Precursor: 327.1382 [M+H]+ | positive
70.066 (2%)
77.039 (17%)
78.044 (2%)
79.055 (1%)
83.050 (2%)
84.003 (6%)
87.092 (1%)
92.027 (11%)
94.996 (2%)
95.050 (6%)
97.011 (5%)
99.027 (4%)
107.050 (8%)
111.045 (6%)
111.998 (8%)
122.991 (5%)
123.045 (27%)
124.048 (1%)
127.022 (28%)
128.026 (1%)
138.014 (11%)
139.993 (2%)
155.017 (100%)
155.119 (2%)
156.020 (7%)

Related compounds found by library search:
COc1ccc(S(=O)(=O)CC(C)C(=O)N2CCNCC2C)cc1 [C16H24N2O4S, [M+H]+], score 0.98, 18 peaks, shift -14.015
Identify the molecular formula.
C15H22N2O4S
Main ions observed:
155.017 C7H7O2S+, 127.022 C6H7OS+, 77.039 C6H5+
Functional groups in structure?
amide; sulfone; methoxy; primary amine; benzene ring; pyrrolidine
Structure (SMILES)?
COc1ccc(S(=O)(=O)CC(C)C(=O)N2CCC(N)C2)cc1
Which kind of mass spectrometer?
Bruker timsTOF Pro 2
Collision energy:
60 eV
CCS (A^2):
176.8
